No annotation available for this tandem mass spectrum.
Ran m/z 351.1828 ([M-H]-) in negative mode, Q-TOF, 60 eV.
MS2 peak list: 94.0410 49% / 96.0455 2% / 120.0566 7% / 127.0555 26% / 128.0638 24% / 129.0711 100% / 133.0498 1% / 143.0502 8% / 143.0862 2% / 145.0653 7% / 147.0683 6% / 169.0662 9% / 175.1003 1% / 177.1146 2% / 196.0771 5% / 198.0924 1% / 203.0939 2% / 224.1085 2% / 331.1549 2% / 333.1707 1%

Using [M-H]-, the arithmetic 351.1828 + 1.0073 gives 352.1901 Da for M.
Accurate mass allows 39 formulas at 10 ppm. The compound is C20H24N4O2 (+0.4 ppm, 11 rings plus double bonds).
Main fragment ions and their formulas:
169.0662 C12H9O-, loss of C8H14N4O
129.0711 C10H9-, loss of C10H14N4O2
128.0638 C10H8-, loss of C10H15N4O2
127.0555 C10H7-, loss of C10H16N4O2
94.0410 C4H4N3-, loss of C16H19NO2
Each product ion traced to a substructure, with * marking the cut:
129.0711 *C1(*)CCc2ccccc2C1
128.0638 *C1(*)CCc2ccccc2C1
127.0555 *C1(*)CCc2ccccc2C1
94.0410 *N(*)c1ncccn1
Assigned: 2-hydroxy-N-[1-(pyrimidin-2-yl)piperidin-4-yl]-1,2,3,4-tetrahydronaphthalene-2-carboxamide / C20H24N4O2 / O=C(NC1CCN(c2ncccn2)CC1)C1(O)CCc2ccccc2C1
Stereo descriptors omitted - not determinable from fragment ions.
